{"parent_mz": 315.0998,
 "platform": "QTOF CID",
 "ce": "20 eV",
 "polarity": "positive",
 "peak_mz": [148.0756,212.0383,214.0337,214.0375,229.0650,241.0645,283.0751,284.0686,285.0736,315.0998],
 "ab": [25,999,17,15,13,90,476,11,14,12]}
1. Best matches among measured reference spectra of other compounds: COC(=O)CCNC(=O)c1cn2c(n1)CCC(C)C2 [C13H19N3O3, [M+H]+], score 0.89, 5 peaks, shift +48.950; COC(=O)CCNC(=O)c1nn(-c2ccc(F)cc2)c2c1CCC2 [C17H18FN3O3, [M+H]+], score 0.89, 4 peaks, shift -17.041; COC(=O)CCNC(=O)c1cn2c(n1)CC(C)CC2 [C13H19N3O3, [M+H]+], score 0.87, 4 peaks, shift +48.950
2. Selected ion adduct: [M+H]+
3. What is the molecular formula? C13H18N2O5S
4. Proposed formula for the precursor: C13H19N2O5S+
5. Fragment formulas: 283.0751 C12H15N2O4S+, 241.0645 C10H13N2O3S+, 212.0383 C9H10NO3S+
6. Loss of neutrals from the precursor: CH4O (methanol) to 283.0751
7. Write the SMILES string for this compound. CCNS(=O)(=O)c1ccc(C(=O)NCCC(=O)OC)cc1
